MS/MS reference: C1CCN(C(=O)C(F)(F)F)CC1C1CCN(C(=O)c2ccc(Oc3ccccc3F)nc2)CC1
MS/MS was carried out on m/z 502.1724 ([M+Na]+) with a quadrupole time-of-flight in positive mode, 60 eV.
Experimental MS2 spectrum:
141.115 100 C8H15NO+ / 112.087 60 / 85.076 25 / 152.067 6 C6H9F3N+ / 98.073 5 / 152.070 5 / 188.092 2 C9H13N2NaO+
